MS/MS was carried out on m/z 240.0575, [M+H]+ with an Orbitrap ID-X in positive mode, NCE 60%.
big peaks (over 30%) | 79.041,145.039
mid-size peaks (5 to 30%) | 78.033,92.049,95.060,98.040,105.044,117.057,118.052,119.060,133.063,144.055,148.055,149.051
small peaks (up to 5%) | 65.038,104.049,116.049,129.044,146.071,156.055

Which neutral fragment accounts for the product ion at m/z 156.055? CH2F2O2. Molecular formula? C10H7F2N3O2. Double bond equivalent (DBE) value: 8. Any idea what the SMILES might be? O=C(O)c1cnn(-c2ccncc2)c1C(F)F.
